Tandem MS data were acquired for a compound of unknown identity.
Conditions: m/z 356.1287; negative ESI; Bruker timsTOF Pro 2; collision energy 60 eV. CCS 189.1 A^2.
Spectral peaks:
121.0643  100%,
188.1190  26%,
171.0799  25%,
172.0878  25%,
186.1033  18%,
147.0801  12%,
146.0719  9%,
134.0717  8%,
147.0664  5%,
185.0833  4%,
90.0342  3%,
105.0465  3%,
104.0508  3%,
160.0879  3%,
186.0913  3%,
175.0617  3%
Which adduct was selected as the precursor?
[M-H]-
Neutral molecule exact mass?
357.1356
What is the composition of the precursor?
C18H19ClN5O-
Annotate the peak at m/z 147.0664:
C7H7N4-
From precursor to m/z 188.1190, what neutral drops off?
C7H5ClN2O
Formula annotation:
C18H20ClN5O
DBE:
11
Enter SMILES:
O=C(c1ccncc1Cl)N1CC(c2nc(C3CC3)n[nH]2)C(C2CC2)C1
